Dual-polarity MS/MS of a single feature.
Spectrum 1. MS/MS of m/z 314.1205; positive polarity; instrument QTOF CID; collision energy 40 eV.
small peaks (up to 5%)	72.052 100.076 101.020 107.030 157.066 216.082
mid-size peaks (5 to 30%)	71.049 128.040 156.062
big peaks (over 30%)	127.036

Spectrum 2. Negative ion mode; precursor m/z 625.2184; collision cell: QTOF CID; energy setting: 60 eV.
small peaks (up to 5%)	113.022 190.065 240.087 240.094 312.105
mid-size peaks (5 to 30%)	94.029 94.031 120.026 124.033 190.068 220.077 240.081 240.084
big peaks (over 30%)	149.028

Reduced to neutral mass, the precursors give 313.1132 from 314.1205 as [M+H]+, 313.1128 from 625.2184 as [2M-H]-.
FORMULA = C15H17F2NO4
FRAGMENTS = from the [M+H]+ precursor, 156.062 C8H8F2N+, 127.036 C7H5F2+, 71.049 C4H7O+
SMILES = O=C(O)CCN(Cc1cccc(F)c1F)C(=O)C1CCCO1
